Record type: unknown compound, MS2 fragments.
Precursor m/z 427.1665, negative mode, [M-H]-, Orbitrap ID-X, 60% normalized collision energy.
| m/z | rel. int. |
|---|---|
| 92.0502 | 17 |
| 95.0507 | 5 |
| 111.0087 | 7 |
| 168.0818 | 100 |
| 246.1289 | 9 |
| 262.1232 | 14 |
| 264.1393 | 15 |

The [M-H]- assignment implies a neutral mass of 427.1665 + 1.0073 = 428.1738 Da.
Candidate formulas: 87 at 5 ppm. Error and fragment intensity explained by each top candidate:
C17H26FN6O4P +0.1 ppm, 100%
C26H24N2O4 +0.4 ppm, 100%
C24H26F2N2OS +0.9 ppm, 100%
C16H22F2N8O4 +1.3 ppm, 100%
C23H25FN2O5 -2.3 ppm, 100%
Equal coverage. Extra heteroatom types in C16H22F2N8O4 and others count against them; C26H24N2O4 stands (+0.4 ppm, RDBE 16).
Annotated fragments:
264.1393 C18H18NO-, loss of C8H5NO3
262.1232 C18H16NO-, loss of C8H7NO3
246.1289 C18H16N-, loss of C8H7NO4
168.0818 C12H10N-, loss of C14H13NO4
111.0087 C5H3O3-, loss of C21H20N2O
95.0507 C6H7O-, loss of C20H16N2O3
92.0502 C6H6N-, loss of C20H17NO4
Proposed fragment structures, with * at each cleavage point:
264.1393 *Nc1ccc(-c2ccc(C(=O)C3CCCC3*)cc2)cc1
262.1232 *Nc1ccc(-c2ccc(C(=O)C3CCCC3*)cc2)cc1
168.0818 *Nc1ccc(-c2ccc(*)cc2)cc1
92.0502 *Nc1ccccc1
Pretty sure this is O=C(Nc1ccccc1)Nc1ccc(-c2ccc(C(=O)C3CCCC3C(=O)O)cc2)cc1 - formula checks out as C26H24N2O4.
Which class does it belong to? Organooxygen compounds / Carbonyl compounds
